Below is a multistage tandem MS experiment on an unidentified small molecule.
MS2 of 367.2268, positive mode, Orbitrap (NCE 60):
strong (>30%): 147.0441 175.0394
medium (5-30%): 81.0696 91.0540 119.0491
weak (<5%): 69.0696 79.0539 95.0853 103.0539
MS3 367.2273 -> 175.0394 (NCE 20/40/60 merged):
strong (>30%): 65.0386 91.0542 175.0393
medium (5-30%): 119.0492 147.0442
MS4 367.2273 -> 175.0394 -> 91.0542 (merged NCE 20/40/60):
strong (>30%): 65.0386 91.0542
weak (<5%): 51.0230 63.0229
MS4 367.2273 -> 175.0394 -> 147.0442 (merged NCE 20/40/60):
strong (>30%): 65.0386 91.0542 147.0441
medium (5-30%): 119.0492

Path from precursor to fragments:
C24H31O3+ -(C14H24)-> C10H7O3+ -(CO)-> C9H7O2+
adduct	[M+H]+
formula	C24H30O3
np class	Shikimates and Phenylpropanoids > Coumarins > Simple coumarins
name	O-geranylosthenol
smiles	CC(C)=CCCC(C)=CCOc1ccc2ccc(=O)oc2c1CC=C(C)C
reported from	Casimiroa greggii
